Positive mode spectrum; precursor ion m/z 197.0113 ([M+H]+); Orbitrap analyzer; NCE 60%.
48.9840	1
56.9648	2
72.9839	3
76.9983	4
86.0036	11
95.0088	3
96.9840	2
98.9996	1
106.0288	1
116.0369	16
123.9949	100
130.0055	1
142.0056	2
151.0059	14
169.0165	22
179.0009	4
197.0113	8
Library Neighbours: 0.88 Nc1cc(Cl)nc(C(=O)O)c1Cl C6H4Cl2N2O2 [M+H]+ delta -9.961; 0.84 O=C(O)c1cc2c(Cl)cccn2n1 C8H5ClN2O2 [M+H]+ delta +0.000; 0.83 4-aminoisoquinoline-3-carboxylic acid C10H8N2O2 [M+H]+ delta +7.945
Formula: C8H5ClN2O2
Neutral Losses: CO (carbon monoxide) to 169.0165; CH2O2 (formic acid (or H2O + CO)) to 151.0059
Smiles: O=C(O)c1ncn2cc(Cl)ccc12
